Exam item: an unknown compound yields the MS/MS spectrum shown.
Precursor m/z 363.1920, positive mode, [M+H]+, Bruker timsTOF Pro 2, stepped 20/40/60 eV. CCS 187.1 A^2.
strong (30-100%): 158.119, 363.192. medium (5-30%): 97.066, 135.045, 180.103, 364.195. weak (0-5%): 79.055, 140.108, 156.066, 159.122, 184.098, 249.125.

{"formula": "C19H26N2O5", "smiles": "O=C(NCCC1COc2ccccc2O1)N1CCOC2(CCOCC2)C1"}
